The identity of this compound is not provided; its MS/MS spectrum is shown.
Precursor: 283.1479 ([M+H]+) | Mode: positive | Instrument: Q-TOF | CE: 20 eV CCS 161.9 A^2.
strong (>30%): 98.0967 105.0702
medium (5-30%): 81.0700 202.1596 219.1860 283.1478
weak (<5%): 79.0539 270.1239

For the [M+H]+ case the neutral comes to 283.1479 - 1.0073 = 282.1406 Da.
With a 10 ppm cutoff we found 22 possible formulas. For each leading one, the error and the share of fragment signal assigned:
C12H16F2N6 +0.6 ppm, 83%
C14H22N2O2S +1.5 ppm, 98%
C7H19FN8OS +7.0 ppm, 83%
C14H19FN2O3 +9.4 ppm, 95%
Of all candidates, C14H22N2O2S explains the product ions best (+1.5 ppm, RDBE 5).
Major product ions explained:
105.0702 C8H9+, loss of C6H14N2O2S
98.0967 C6H12N+, loss of C8H11NO2S
81.0700 C6H9+, loss of C8H14N2O2S
Possible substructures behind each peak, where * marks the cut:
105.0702 *Cc1ccccc1C
98.0967 *C1(CN)CCCC1
81.0700 *CC1(*)CCCC1
Structure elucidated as Cc1ccccc1CS(=O)(=O)NC1(CN)CCCC1; its formula is C14H22N2O2S.
